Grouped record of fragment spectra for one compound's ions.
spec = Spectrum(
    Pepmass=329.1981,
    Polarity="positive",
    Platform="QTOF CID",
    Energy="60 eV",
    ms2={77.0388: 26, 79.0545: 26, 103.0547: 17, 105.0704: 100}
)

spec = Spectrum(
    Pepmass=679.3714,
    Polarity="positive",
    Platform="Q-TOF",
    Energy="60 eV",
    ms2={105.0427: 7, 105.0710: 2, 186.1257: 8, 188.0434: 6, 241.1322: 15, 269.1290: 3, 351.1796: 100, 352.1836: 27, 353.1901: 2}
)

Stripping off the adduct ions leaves 328.1908 from 329.1981 as [M+H]+, 328.1911 from 679.3714 as [2M+Na]+.
- State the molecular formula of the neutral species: C18H24N4O2
- Assigned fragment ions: from the [M+H]+ precursor, 105.0704 C8H9+, 103.0547 C8H7+, 79.0545 C6H7+, 77.0388 C6H5+
- Predicted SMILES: c1(C)ccc(CN(CCC)C(=O)NCc2nc(C3CC3)no2)cc1
- Substance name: 3-[(3-cyclopropyl-1,2,4-oxadiazol-5-yl)methyl]-1-[(4-methylphenyl)methyl]-1-propylurea
